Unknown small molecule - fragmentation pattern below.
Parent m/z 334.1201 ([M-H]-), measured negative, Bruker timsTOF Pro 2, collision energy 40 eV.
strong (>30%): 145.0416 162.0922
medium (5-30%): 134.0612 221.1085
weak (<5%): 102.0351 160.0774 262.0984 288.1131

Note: [M-H]- assumed; M = 334.1201 + 1.0073 = 335.1274 Da.
60 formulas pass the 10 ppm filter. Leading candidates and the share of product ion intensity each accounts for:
C19H17N3O3 +1.1 ppm, 100%
C9H15F2N9O3 +2.3 ppm, 100%
C17H22NO4P -3.8 ppm, 100%
Rather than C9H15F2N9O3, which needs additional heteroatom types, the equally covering C19H17N3O3 is selected (+1.1 ppm, RDBE 13).
The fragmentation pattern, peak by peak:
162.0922 C10H12NO-, loss of C9H4N2O2
145.0416 C8H5N2O-, loss of C11H11NO2
134.0612 C8H8NO-, loss of C11H8N2O2
102.0351 C7H4N-, loss of C12H12N2O3
Substructure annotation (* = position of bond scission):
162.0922 *N1CCC(C)c2cccc(O)c21
145.0416 *c1n[nH]c(=O)c2ccccc12
What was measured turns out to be CC1CCN(C(=O)c2n[nH]c(=O)c3ccccc23)c2c(O)cccc21, i.e. C19H17N3O3.
